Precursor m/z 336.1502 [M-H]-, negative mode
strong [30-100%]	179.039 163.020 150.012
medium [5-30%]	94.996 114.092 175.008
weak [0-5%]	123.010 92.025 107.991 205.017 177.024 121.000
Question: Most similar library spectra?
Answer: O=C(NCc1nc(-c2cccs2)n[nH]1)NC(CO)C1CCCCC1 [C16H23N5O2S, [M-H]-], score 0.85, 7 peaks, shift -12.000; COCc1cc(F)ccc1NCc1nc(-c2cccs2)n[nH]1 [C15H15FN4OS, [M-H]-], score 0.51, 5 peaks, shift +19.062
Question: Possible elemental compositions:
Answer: C15H23N5O2S (+0.7 ppm), C22H24ClN (-6.7 ppm), C18H25FNO2P (-9.5 ppm); 37 CHNOPSFCl formulas within 10 ppm
Question: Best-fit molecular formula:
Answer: C15H23N5O2S
Question: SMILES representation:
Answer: CC(C)N(CC(C)(C)O)C(=O)NCc1nc(-c2cccs2)n[nH]1
Question: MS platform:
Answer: Bruker timsTOF Pro 2
Question: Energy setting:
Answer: 60 eV
Question: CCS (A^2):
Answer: 185.8
